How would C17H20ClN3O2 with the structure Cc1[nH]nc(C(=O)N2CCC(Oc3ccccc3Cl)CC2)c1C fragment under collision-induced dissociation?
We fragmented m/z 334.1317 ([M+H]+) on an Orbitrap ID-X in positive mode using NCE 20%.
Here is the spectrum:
BIG PEAKS (30-100%): 84.081 123.055 141.066 152.082 206.129 212.084 334.132
SMALL PEAKS (0-5%): 148.076
